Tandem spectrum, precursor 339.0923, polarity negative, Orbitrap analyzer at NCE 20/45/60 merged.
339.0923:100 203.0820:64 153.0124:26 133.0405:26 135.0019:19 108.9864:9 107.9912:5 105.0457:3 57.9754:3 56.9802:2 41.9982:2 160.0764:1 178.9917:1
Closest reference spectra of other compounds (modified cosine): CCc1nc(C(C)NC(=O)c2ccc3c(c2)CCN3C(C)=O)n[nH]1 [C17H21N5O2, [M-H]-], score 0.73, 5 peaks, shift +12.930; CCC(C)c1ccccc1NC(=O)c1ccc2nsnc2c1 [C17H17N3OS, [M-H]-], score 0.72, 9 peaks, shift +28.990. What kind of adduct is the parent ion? [M-H]-. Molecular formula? C17H16N4O2S. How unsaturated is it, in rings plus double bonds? 12. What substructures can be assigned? amide, benzene ring. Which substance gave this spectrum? N-[4-(butanoylamino)phenyl]-2,1,3-benzothiadiazole-5-carboxamide. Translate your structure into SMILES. c1cc(NC(=O)c2ccc3nsnc3c2)ccc1NC(=O)CCC.
